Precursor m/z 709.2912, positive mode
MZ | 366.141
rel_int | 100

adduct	[2M+Na]+
neutral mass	343.1508
formula	C16H20F3N3O2
instrument	Bruker timsTOF Pro 2
collision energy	20 eV
ccs	251.3
